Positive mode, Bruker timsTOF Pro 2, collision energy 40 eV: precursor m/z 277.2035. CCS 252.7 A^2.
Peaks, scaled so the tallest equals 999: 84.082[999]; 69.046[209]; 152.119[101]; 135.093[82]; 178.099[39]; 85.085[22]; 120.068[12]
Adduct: [M+H]+
Fragments: 152.119 C8H14N3+, 84.082 C5H10N+, 69.046 C3H5N2+
Formula: C15H24N4O
Smiles: O=C(NC1CCCCC1)N1CCCCC1c1ncc[nH]1
